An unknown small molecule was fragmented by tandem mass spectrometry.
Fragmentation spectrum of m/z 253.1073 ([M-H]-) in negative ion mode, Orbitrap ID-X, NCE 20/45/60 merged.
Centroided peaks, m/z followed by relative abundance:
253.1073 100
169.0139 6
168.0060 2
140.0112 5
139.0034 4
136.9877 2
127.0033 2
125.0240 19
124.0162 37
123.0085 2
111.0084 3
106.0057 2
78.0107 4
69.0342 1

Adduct [M-H]- -> M = 253.1073 + 1.0073 = 254.1146 Da
5 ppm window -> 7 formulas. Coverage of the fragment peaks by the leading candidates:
C14H19FOS +2.0 ppm, 6%
C11H20F2O2S -2.5 ppm, 93%
C13H18O5 -3.3 ppm, 100%
C9H14F4N4 -3.5 ppm, 7%
Formula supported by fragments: C13H18O5, -3.3 ppm, RDBE 5.
Taking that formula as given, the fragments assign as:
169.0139 C7H5O5-, loss of C6H12; gallate
140.0112 C6H4O4-, loss of C7H13O
139.0034 C6H3O4-, loss of C7H14O
125.0240 C6H5O3-, loss of C7H12O2
124.0162 C6H4O3-, loss of C7H13O2
78.0107 C5H2O-, loss of C8H15O4
Putative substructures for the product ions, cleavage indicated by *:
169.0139 *OC(=O)c1cc(O)c(O)c(O)c1
125.0240 *c1cc(O)c(O)c(O)c1
124.0162 *c1cc(O)c(O)c(O)c1
Class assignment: Benzenoids > Benzene and substituted derivatives > Benzoic acids and derivatives
The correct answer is Hexyl gallate, C13H18O5, SMILES CCCCCCOC(=O)c1cc(O)c(O)c(O)c1.
Heads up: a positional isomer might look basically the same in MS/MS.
